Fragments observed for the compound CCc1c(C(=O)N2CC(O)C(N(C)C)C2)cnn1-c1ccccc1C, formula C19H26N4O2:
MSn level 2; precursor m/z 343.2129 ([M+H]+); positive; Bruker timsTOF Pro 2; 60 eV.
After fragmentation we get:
over 30%	198.079 [C12H10N2O+], 213.102 [C13H13N2O+], 170.084 [C11H10N2+], 130.066, 169.077 [C11H9N2+]
5 to 30%	197.072 [C12H9N2O+], 91.055 [C7H7+], 155.061 [C10H7N2+], 143.073, 159.064, 132.081, 183.056 [C11H7N2O+], 103.055, 158.060, 118.065, 185.072 [C11H9N2O+]
CCS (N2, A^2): 187.0
